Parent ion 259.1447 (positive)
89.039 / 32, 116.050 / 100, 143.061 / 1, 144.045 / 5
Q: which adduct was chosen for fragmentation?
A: [M+H]+
Q: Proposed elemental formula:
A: C15H18N2O2
Q: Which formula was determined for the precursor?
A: C15H19N2O2+
Q: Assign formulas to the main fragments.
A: 144.045 C9H6NO+, 116.050 C8H6N+
Q: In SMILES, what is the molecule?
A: CC1(C)COCCN1C(=O)c1cccc2[nH]ccc12
Q: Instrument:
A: Bruker timsTOF Pro 2
Q: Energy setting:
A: 60 eV
Q: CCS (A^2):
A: 157.8
